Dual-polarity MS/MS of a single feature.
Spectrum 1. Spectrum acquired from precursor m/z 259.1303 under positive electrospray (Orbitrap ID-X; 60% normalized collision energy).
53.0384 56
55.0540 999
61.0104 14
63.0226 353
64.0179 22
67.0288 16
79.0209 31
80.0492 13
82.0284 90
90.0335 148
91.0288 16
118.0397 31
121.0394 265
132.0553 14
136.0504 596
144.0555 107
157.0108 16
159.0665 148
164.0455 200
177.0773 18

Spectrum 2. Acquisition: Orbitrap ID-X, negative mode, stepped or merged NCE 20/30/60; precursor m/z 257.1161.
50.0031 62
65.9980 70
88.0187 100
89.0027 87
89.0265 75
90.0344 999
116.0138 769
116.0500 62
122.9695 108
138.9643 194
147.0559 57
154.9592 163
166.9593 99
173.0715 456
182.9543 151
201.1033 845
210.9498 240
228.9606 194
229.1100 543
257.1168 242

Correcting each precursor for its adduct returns 258.1230 from 259.1303 as [M+H]+, 258.1234 from 257.1161 as [M-H]-.
Question: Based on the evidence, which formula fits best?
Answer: C12H14N6O
Question: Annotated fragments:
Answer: from the [M-H]- precursor, 116.0138 C7H2NO-; 50.0031 C3N-
Question: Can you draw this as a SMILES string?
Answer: CN(C(=O)c1ccc(-c2nn[nH]n2)cn1)C1CCC1
